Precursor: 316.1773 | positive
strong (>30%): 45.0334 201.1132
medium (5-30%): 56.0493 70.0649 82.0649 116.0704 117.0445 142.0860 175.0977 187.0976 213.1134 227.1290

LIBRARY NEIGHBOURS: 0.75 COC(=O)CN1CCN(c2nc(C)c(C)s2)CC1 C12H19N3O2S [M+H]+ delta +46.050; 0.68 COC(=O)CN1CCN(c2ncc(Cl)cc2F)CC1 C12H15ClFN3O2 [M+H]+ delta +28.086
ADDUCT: [M+H]+
FORMULA: C16H21N5O2
FRAGMENTS: 201.1132 C11H13N4+; 117.0445 C7H5N2+; 45.0334 C2H5O+
SMILES: COCC(=O)N1CCN(c2cc(-n3cccc3)nc(C)n2)CC1
INSTRUMENT: Orbitrap ID-X
COLLISION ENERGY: 60% (normalized)
